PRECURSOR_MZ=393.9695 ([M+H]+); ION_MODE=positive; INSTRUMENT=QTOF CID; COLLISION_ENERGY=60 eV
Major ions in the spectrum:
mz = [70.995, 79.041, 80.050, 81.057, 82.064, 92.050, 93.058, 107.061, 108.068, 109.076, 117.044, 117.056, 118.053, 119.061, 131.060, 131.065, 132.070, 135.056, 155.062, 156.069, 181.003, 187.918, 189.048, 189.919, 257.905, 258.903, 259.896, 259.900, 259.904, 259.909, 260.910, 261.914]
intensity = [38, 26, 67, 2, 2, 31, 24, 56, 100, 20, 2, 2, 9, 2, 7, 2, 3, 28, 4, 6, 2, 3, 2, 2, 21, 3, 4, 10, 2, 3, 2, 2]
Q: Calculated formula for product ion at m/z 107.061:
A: C6H7N2+
Q: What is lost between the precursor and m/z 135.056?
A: C8H6BrNS2
Q: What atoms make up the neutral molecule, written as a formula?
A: C15H12BrN3OS2
Q: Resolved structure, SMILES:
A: O=C(Cc1csc(-c2cc(Br)cs2)n1)NCc1ccncc1
